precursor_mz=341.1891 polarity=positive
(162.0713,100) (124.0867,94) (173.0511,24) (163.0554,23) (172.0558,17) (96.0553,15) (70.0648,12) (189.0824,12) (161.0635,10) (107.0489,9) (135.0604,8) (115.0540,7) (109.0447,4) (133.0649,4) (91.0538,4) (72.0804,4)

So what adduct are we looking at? [M+H]+. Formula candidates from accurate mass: C15H30F2N2S2 (-0.1 ppm), C18H21FN6 (+1.9 ppm), C17H25F5O (-2.2 ppm), C11H29N6O2PS (+2.3 ppm), C10H28N8OS2 (-2.7 ppm); 21 CHNOPSFCl formulas within 5 ppm. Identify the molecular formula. C18H21FN6. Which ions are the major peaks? 173.0511 C10H6FN2+, 162.0713 C10H9FN+, 124.0867 C6H10N3+. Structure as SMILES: CCn1nc(C)c(CN2CCc3[nH]cnc3C2c2ccc(F)cc2)n1. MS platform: Orbitrap ID-X. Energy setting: NCE 60.
